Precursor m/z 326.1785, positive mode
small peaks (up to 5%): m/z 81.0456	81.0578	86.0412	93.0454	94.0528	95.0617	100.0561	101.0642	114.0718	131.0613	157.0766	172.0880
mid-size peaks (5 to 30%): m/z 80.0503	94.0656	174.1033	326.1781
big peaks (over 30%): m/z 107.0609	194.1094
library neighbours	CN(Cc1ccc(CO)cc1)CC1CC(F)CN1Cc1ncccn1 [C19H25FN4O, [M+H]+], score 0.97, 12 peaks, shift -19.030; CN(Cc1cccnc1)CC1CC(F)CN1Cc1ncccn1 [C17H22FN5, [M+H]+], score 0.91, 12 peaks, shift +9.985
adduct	[M+H]+
neutral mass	325.1703
formula	C18H20FN5
precursor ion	C18H21FN5+
fragments	194.1094 C10H13FN3+; 174.1033 C10H12N3+; 107.0609 C6H7N2+; 94.0656 C6H8N+; 80.0503 C5H6N+
groups	secondary amine, tertiary amine, nitrile, benzene ring, pyrrolidine, pyrimidine
name	4-[({[(2S,4S)-4-fluoro-1-[(pyrimidin-2-yl)methyl]pyrrolidin-2-yl]methyl}amino)methyl]benzonitrile
smiles	N(Cc1ccc(C#N)cc1)CC1CC(F)CN1Cc1ncccn1
instrument	Bruker timsTOF Pro 2
collision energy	stepped 20/40/60 eV
ccs	177.9
